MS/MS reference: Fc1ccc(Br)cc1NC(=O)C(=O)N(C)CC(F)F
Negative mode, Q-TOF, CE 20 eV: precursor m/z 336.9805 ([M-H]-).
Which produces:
Product m/z,intensity
78.9192,18
195.9403,9
248.9655,9
276.9621,10
296.9702,12
316.9738,100
336.9807,67
Collision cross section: 161.0
